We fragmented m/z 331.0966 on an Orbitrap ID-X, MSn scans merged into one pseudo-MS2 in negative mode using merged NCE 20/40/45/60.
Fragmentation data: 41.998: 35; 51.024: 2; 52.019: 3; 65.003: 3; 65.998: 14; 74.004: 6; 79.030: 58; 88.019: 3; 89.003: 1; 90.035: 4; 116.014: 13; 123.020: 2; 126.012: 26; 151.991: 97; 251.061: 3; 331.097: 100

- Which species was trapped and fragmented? [M-H]-
- Which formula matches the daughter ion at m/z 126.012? C6H5ClN-
- Give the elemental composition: C16H17ClN4O2
- Functional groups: amide, benzene ring, aryl chloride
- Annotation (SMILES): c1(NC(=O)c2ccnnc2)ccc(C(=O)NCC(C)C)c(Cl)c1
